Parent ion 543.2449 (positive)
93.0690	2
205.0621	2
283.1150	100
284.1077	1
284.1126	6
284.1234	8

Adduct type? [2M+Na]+
Monoisotopic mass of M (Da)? 260.1273
Predicted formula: C13H16N4O2
Which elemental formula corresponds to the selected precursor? C26H32N8NaO4+
Can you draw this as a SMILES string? CCCCc1cc(NC(=O)c2cncc(O)c2)[nH]n1
MS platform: Bruker timsTOF Pro 2
CE: stepped 20/40/60 eV
CCS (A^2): 250.2
